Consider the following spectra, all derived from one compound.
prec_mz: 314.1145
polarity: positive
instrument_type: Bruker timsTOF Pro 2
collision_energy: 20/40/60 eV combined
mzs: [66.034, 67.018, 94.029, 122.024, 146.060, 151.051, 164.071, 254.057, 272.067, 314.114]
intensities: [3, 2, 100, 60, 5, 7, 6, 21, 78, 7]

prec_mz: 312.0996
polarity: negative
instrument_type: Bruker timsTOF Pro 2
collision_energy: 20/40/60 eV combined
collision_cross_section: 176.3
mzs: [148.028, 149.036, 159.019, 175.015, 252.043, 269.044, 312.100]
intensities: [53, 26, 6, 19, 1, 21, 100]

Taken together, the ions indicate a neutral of 313.1072 from 314.1145 as [M+H]+, 313.1069 from 312.0996 as [M-H]-.
Formula: C16H15N3O4
Fragments: from the [M+H]+ precursor, 272.067 C13H10N3O4+, 254.057 C13H8N3O3+, 151.051 C7H7N2O2+, 122.024 C6H4NO2+, 94.029 C5H4NO+
Smiles: CC(C)Oc1cccnc1C(=O)Nc1ccc2oc(=O)[nH]c2c1
